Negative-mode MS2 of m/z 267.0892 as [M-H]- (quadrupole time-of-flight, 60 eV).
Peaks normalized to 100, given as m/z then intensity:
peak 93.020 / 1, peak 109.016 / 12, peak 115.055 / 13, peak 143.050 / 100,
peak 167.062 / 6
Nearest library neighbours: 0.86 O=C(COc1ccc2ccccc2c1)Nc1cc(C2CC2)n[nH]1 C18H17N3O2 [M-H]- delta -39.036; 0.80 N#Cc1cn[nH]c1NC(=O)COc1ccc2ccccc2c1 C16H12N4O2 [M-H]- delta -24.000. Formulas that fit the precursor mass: C14H12N4O2 (+1.7 ppm), C8H14F2N4O4 (-6.8 ppm), C7H17FN6S2 (+9.2 ppm), C10H18ClFN2O3 (-9.4 ppm); 22 CHNOPSFCl formulas within 10 ppm. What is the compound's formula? C14H12N4O2. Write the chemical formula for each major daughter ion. 143.050 C10H7O-, 115.055 C9H7-, 109.016 C3HN4O-. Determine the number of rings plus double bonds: 11. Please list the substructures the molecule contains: amide; benzene ring. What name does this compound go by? 2-(naphthalen-1-yloxy)-N-(4H-1,2,4-triazol-3-yl)acetamide. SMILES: O=C(COc1cccc2ccccc12)Nc1nnc[nH]1.
